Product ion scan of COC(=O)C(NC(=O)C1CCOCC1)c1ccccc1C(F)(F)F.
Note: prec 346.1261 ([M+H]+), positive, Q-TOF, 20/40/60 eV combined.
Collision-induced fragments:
strong (>30%): 85.0655 [C5H9O+] 154.0468 [C8H6F2N+] 174.0530 [C8H7F3N+] 234.0742 [C10H11F3NO2+]
medium (5-30%): 67.0549 [C5H7+] 113.0604 [C6H9O2+] 134.0405 155.0309 189.0524 [C9H8F3O+] 194.0618 217.0477 [C10H8F3O2+] 286.1064 [C16H16NO4+] 314.1002 [C15H15F3NO3+] 346.1270 [C16H19F3NO4+]
weak (<5%): 127.0362 159.0423 [C8H6F3+] 195.0461 326.1201 [C16H18F2NO4+]
